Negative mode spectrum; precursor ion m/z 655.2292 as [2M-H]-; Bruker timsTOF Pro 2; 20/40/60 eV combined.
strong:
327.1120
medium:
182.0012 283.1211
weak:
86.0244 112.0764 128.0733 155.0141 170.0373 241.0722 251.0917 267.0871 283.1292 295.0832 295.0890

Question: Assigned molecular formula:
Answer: C15H21ClN2O4
Question: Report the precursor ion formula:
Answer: C30H41Cl2N4O8-
Question: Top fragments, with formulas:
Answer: 327.1120 C15H20ClN2O4-; 283.1211 C14H20ClN2O2-; 182.0012 C8H5ClNO2-; 128.0733 C6H10NO2-
Question: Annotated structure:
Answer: C(C)(C)N(CC(=O)O)CC(=O)Nc1cc(C)c(Cl)cc1OC
